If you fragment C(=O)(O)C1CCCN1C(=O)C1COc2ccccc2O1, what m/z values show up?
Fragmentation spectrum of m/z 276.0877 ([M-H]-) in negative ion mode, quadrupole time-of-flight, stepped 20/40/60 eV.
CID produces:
# large (>30%)
109.0296 [C6H5O2-], 114.0563 [C5H8NO2-]
# medium (5-30%)
108.0220 [C6H4O2-]
# small (<5%)
93.0347 [C6H5O-], 135.0452 [C8H7O2-], 232.0981 [C13H14NO3-], 276.0879 [C14H14NO5-]
